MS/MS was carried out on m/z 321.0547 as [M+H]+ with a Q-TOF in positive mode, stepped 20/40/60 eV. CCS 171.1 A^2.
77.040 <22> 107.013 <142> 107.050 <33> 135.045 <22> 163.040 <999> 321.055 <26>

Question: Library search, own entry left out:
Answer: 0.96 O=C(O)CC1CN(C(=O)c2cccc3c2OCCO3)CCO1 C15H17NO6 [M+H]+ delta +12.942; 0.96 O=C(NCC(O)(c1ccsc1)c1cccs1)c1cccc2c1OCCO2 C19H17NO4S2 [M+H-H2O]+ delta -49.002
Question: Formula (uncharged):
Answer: C14H12N2O5S
Question: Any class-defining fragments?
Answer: 77.040 = phenyl
Question: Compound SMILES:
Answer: c1(C(=O)NCc2nc(C(=O)O)cs2)cccc2c1OCCO2
Question: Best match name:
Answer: 2-{[(2,3-dihydro-1,4-benzodioxin-5-yl)formamido]methyl}-1,3-thiazole-4-carboxylic acid
